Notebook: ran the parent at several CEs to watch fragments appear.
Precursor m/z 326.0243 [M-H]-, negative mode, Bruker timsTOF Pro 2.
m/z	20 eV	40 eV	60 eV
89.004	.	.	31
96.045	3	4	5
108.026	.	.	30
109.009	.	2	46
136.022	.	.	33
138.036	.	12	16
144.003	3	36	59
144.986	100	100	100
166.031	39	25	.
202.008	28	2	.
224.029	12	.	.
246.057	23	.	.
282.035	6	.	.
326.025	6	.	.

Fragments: 246.057 C13H9FNO3-; 202.008 C8H6ClFNO2-; 166.031 C8H5FNO2-; 144.986 C6H3ClFO-; 138.036 C7H5FNO-; 136.022 C7H3FNO-; 109.009 C6H2FO-
Formula: C14H11ClFNO5
Name: 5-{[2-(2-chloro-4-fluorophenoxy)acetamido]methyl}furan-2-carboxylic acid
Smiles: O=C(COc1ccc(F)cc1Cl)NCc1ccc(C(=O)O)o1
